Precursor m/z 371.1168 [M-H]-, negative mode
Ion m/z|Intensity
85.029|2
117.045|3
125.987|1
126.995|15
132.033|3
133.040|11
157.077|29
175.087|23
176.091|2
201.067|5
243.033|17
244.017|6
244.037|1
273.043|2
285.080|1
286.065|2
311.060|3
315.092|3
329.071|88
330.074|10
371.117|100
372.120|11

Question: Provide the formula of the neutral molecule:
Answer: C20H21ClN2O3
Question: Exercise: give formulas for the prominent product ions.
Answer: 329.071 C17H14ClN2O3-, 175.087 C10H11N2O-, 157.077 C10H9N2-
Question: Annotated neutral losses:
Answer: C3H6 (propene) to 329.071
Question: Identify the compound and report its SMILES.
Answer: C1C(C)C(=O)Nc2ccccc2N1C(=O)c1cc(Cl)ccc1OC(C)C
Question: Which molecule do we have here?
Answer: 5-[5-chloro-2-(propan-2-yloxy)benzoyl]-3-methyl-2,3,4,5-tetrahydro-1H-1,5-benzodiazepin-2-one
Question: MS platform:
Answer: Bruker timsTOF Pro 2
Question: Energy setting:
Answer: 20/40/60 eV combined
Question: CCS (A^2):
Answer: 182.6
